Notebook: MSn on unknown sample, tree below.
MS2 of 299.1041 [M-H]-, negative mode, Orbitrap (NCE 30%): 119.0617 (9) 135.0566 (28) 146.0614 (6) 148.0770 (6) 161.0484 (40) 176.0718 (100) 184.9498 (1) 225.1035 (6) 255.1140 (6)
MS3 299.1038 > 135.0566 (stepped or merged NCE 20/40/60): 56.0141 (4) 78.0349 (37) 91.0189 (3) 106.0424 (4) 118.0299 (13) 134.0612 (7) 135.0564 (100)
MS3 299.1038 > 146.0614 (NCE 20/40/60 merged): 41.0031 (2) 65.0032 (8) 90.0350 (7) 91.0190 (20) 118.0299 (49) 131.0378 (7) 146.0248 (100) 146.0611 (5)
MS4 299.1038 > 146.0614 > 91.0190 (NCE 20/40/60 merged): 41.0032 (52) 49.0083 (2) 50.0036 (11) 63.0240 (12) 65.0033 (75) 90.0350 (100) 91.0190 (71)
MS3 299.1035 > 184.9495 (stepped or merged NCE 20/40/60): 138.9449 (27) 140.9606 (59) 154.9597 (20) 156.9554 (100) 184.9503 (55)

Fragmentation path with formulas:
C16H15N2O4- -(C9H8O3)-> C7H7N2O-
C16H15N2O4- -(C7H7NO3)-> C9H8NO- -(C3H5N)-> C6H3O-
FORMULA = C16H16N2O4
SMILES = COc1cccc(CN(C)C(=O)c2ccc(C(=O)O)cn2)c1
